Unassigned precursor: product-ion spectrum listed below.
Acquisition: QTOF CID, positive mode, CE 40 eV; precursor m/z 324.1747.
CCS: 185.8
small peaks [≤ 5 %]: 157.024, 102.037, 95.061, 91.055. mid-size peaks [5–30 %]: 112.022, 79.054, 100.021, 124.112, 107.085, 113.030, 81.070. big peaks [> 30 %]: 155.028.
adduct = [M+H]+
neutral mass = 323.1667
precursor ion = C16H26N3O2S+
fragments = 155.028 C6H7N2OS+; 124.112 C8H14N+; 112.022 C5H6NS+; 100.021 C4H6NS+; 79.054 C6H7+
formula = C16H25N3O2S
rdbe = 6
groups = urea, thiazole
smiles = C12(CCCC1)C(NC(=O)NCc1scnc1C)CC2OCC
